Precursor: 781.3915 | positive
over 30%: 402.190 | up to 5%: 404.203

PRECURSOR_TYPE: [2M+Na]+. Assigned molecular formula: C21H25N5O2. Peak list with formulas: 402.190 C21H25N5NaO2+. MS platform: Bruker timsTOF Pro 2. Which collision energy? 60 eV. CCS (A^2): 261.3.
